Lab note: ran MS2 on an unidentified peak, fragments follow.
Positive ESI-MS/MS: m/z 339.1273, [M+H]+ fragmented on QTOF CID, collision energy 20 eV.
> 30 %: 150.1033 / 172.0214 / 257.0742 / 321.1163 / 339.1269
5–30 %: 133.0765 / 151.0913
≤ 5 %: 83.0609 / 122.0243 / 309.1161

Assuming [M+H]+, what neutral mass results? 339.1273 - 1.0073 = 338.1200 Da.
Elemental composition C15H16F2N4O3 (+2.9 ppm, RDBE 9), picked from 68 formulas within 10 ppm.
MS2 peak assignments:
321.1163 C15H15F2N4O2+, loss of water (H2O)
309.1161 C14H15F2N4O2+, loss of formaldehyde (CH2O)
257.0742 C11H11F2N2O3+, loss of C4H6N2
172.0214 C7H4F2NO2+, loss of C8H13N3O
133.0765 C8H9N2+, loss of C7H8F2N2O3
Proposed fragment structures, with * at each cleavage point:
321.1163 *CCC(NC(=O)c1ccc(OC(F)F)nc1)C(*)c1cnn(C)c1
309.1161 *CC(NC(=O)c1ccc(OC(F)F)nc1)C(*)c1cnn(C)c1
257.0742 *C1OCCC1NC(=O)c1ccc(OC(F)F)nc1
172.0214 *C(=O)c1ccc(OC(F)F)nc1
Verdict: rac-6-(difluoromethoxy)-N-[(2R,3S)-2-(1-methyl-1H-pyrazol-4-yl)oxolan-3-yl]pyridine-3-carboxamide, formula C15H16F2N4O3, SMILES C1(c2cnn(C)c2)OCCC1NC(=O)c1ccc(OC(F)F)nc1.
